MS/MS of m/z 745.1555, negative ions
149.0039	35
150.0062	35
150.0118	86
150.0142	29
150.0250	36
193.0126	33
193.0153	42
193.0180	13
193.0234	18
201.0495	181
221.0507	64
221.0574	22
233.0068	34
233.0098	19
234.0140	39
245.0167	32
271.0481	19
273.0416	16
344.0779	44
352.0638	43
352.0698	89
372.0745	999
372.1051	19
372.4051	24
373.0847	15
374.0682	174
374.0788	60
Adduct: [2M-H]-
Formula: C16H15ClF3N3O2
Fragments: 150.0118 C8H5ClN-
Smiles: O=C(NC1CCCN(CC(F)(F)F)C1=O)c1cc2cc(Cl)ccc2[nH]1
Instrument: Bruker timsTOF Pro 2
Collision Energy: 60 eV
Ccs: 246.6
